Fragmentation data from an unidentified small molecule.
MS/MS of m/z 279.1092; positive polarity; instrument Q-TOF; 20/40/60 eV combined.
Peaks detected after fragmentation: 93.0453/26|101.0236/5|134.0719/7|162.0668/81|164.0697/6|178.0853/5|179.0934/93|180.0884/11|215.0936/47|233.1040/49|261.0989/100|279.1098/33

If [M+H]+ is correct, the neutral compound is 279.1092 - 1.0073 = 278.1019 Da.
23 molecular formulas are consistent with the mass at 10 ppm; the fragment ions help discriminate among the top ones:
C12H14N4O4 +1.5 ppm, 98%
C7H15ClN8O2 +4.6 ppm, 70%
C10H11FN8O -7.4 ppm, 64%
C12H15ClN6 -9.9 ppm, 59%
Assigning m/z 215.0936 as C11H11N4O+ works for C12H14N4O4; the same peak has no subformula in C7H15ClN8O2.
The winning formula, C12H14N4O4, shows a +1.5 ppm deviation and RDBE 8.
Product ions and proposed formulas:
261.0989 C12H13N4O3+, loss of water (H2O)
233.1040 C11H13N4O2+, loss of formic acid (or H2O + CO) (CH2O2)
215.0936 C11H11N4O+, loss of CH4O3
179.0934 C8H11N4O+, loss of C4H4O3
162.0668 C8H8N3O+, loss of C4H7NO3
134.0719 C7H8N3+, loss of C5H7NO4
101.0236 C4H5O3+, loss of C8H10N4O
Substructures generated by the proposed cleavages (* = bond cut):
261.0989 *C(=O)CCC(=O)Nc1ccc2c(n1)n(C)c(=O)n2C
233.1040 *CCC(=O)Nc1ccc2c(n1)n(C)c(=O)n2C
179.0934 *Nc1ccc2c(n1)n(C)c(=O)n2C
162.0668 *c1ccc2c(n1)n(C)c(=O)n2C
Structure: Cn1c(=O)n(C)c2nc(NC(=O)CCC(=O)O)ccc21 (C12H14N4O4).
